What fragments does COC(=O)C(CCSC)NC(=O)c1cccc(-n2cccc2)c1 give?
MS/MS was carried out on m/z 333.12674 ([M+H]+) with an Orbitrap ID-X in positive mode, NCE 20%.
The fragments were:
SMALL, ≤ 5 %:
301.10074 [C16H17N2O2S+]
LARGE, > 30 %:
170.06017 [C11H8NO+] 225.10245 [C14H13N2O+] 273.10562 [C15H17N2OS+] 285.12354 [C16H17N2O3+]
